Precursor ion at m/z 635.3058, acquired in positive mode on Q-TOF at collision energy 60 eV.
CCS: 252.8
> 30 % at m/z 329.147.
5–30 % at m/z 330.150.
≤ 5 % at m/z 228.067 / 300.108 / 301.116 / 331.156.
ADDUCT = [2M+Na]+
NEUTRAL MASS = 306.1580
FORMULA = C16H22N2O4
GROUPS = amide, benzene ring, morpholine
SMILES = N(CC(=O)N1CCOC(C)C1)C(=O)c1ccccc1OCC
